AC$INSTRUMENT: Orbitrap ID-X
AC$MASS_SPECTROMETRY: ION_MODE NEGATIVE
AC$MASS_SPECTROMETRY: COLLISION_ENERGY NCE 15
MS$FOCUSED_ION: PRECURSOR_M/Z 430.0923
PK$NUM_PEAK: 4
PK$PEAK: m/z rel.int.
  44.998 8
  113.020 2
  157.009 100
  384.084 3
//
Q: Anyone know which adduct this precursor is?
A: [M+HCOO]-
Q: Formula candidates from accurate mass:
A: C9H17F5N5O4P (+0.7 ppm), C18H15F4NO4 (+1.0 ppm), C16H20FN3O3S2 (+2.8 ppm), C16H20NO8P (+3.7 ppm); 75 CHNOPSFCl formulas within 5 ppm
Q: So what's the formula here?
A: C18H15F4NO4
Q: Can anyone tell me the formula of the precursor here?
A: C19H16F4NO6-
Q: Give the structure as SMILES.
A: O=C(NCCOCCOC(=O)c1ccc(F)c(F)c1)c1ccc(F)c(F)c1
